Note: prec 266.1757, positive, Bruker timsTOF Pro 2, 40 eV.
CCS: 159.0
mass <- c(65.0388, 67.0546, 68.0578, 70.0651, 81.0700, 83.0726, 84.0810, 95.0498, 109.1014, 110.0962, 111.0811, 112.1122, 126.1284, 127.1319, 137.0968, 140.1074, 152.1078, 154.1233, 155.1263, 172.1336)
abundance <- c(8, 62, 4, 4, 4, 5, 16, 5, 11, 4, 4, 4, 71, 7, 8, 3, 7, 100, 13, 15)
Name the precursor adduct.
[M+H]+
Which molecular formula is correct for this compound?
C15H23NO3
Do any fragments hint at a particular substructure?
84.0810 = tetrahydropyridinium (piperidine type)
Which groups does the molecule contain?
carboxylic acid; amide; piperidine
Molecular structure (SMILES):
CC(C)(C(=O)O)C1CCCN(C(=O)C2CC=CC2)C1
